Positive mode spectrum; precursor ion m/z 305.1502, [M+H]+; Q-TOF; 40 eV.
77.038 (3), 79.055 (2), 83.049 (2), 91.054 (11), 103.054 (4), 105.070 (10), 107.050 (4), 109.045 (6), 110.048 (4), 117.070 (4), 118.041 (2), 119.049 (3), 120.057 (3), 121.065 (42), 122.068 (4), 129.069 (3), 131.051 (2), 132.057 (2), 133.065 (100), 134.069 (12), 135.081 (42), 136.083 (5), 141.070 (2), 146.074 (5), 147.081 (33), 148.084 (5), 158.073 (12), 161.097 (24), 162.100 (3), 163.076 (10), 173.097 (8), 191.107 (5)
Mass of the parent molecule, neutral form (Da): 304.1423
Which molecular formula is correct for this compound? C16H20N2O4
Resolved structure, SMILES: COCc1noc(C2(c3ccc(OC)cc3)CCOCC2)n1
